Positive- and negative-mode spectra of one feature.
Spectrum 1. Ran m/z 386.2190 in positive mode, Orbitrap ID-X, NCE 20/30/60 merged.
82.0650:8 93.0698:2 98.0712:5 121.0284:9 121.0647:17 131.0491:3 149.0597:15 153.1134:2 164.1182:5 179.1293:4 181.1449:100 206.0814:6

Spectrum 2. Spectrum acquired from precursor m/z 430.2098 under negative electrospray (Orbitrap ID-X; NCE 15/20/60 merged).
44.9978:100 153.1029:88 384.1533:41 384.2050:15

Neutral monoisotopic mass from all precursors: 385.2117 from 386.2190 as [M+H]+; 385.2116 from 430.2098 as [M+HCOO]-.
1. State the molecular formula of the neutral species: C20H27N5O3
2. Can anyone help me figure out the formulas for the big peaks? from the [M+HCOO]- precursor, 384.2050 C20H26N5O3-, 153.1029 C8H13N2O-
3. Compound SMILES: CCOc1ccccc1C(=O)NCC(=O)N1CCC(c2nncn2CC)CC1
